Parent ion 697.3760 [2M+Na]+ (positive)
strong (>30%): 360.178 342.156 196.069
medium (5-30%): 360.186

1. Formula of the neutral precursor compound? C18H28ClN3O
2. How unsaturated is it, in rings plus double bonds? 6
3. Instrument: Bruker timsTOF Pro 2
4. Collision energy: 40 eV
5. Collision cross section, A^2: 274.1
